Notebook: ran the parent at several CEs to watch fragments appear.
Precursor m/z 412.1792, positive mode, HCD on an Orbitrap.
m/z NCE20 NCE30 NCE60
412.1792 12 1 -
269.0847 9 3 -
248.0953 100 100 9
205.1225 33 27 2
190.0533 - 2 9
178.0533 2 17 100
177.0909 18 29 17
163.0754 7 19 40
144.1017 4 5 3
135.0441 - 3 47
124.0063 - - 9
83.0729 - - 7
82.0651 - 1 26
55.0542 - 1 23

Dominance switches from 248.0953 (C10H18NO4S+) to 178.0533 (C6H12NO3S+) across the collision energy range.
- Adduct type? [M+H]+
- Which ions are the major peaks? 248.0953 C10H18NO4S+; 205.1225 C13H17O2+; 178.0533 C6H12NO3S+; 177.0909 C11H13O2+; 163.0754 C10H11O2+; 135.0441 C8H7O2+; 82.0651 C5H8N+; 55.0542 C4H7+
- Neutral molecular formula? C20H29NO6S
- Any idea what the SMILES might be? C(CCS(=O)(=O)N1CCC(C(=O)OC)CC1)Oc1cccc2c1OC(C)(C)C2
